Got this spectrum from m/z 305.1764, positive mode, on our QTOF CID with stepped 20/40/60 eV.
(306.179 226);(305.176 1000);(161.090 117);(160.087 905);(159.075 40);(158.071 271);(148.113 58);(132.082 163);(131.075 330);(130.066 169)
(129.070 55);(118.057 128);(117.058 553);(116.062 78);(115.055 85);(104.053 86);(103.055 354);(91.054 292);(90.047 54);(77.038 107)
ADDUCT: [M+H]+
FORMULA: C19H20N4
SMILES: c1ccc(C2(CNCc3c[nH]nc3-c3cccnc3)CC2)cc1
